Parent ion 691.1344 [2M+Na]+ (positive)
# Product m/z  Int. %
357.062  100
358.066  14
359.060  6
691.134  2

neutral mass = 334.0720
formula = C16H15ClN2O4
precursor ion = C32H30Cl2N4NaO8+
instrument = Bruker timsTOF Pro 2
collision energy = 20 eV
ccs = 243.5
